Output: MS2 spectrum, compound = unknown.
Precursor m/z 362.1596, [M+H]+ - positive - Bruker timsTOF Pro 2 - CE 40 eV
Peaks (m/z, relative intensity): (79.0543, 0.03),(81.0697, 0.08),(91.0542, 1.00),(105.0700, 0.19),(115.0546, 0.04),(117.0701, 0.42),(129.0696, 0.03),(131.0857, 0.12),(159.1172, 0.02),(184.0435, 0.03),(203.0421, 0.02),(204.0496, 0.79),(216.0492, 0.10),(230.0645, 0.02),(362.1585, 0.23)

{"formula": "C18H18F3N5", "smiles": "CC1(Cc2ccccc2)CCCN1c1cc(C(F)(F)F)nc2ncnn12"}
